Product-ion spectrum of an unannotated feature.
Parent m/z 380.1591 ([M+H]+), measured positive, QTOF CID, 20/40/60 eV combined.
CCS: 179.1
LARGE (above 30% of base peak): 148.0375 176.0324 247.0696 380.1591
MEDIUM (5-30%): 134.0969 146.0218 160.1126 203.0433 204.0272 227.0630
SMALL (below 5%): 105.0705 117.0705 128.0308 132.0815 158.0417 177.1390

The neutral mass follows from [M+H]+ as 380.1591 - 1.0073 = 379.1518 Da.
Considering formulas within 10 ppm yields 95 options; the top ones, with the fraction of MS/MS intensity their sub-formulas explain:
C16H21F4N3O3 -0.2 ppm, 100%
C14H18FN9O3 +0.4 ppm, 100%
C19H20F3N3O2 +2.8 ppm, 100%
C17H17N9O2 +3.4 ppm, 100%
Coverage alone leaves C19H20F3N3O2 and C17H17N9O2 tied. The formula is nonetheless C19H20F3N3O2 (+2.8 ppm, RDBE 10).
Here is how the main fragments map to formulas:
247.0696 C10H10F3N2O2+, loss of C9H11N
227.0630 C10H9F2N2O2+, loss of C9H12FN
204.0272 C8H5F3NO2+, loss of C11H16N2
203.0433 C8H6F3N2O+, loss of C11H15NO
176.0324 C7H5F3NO+, loss of C12H16N2O
160.1126 C11H14N+, loss of C8H7F3N2O2
148.0375 C6H5F3N+, loss of C13H16N2O2
Fragment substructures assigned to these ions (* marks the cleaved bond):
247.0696 *CCNC(=O)Cn1cc(C(F)(F)F)ccc1=O
204.0272 *C(=O)Cn1cc(C(F)(F)F)ccc1=O
176.0324 *Cn1cc(C(F)(F)F)ccc1=O
160.1126 *CCN1CCc2ccccc2C1
Structure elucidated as O=C(Cn1cc(C(F)(F)F)ccc1=O)NCCN1CCc2ccccc2C1; its formula is C19H20F3N3O2.
